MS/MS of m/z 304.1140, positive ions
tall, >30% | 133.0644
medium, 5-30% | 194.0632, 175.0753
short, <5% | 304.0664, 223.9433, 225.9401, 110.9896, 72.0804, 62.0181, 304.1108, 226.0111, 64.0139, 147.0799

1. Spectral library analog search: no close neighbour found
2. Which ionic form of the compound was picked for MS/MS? [M+H]+
3. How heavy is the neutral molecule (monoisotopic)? 303.1071
4. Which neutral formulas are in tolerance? C17H15F2NO2 (-1.2 ppm), C14H22ClNO2S (+2.5 ppm), C13H22NO3PS (+3.0 ppm); 24 CHNOPSFCl formulas within 5 ppm
5. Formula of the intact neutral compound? C17H15F2NO2
6. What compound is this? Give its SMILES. O=C(CCc1ccc2c(c1)CCO2)Nc1cc(F)ccc1F
7. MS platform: Orbitrap ID-X
8. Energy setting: NCE 20
